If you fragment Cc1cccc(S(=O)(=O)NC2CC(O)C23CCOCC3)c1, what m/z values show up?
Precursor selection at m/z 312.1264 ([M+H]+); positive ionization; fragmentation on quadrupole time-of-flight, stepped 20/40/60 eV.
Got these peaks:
   ProductMz    Intensity
     91.0546          100
    155.0169           43
    172.0431           25
    123.0809           21
     93.0703           18
     77.0387           15
     95.0858           15
     97.0650           13
Collision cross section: 168.2
